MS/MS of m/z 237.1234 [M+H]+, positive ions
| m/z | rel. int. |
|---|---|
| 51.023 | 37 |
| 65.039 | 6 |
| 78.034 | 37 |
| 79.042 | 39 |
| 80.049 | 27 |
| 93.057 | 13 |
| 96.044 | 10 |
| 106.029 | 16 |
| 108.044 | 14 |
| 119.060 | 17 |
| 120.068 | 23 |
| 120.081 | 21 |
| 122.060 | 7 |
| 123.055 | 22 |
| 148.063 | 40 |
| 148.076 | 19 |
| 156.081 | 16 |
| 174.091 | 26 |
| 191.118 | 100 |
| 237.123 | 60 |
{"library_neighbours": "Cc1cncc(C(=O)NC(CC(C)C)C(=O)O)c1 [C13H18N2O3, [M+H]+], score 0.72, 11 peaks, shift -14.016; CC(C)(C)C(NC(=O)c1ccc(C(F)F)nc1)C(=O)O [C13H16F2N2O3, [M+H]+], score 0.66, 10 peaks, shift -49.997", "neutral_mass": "236.1161", "candidate_formulas": "C12H16N2O3 (+0.1 ppm), C10H18F2N2S (+1.0 ppm), C7H17ClN6O (+3.8 ppm), C6H17N6O2P (+4.5 ppm); 5 CHNOPSFCl formulas within 5 ppm", "formula": "C12H16N2O3", "rdbe": "6", "groups": "carboxylic acid; amide; pyridine", "smiles": "CC(C)C(C)(NC(=O)c1cccnc1)C(=O)O", "instrument": "Orbitrap ID-X, MSn scans merged into one pseudo-MS2", "collision_energy": "NCE 20/30/40/60 merged"}
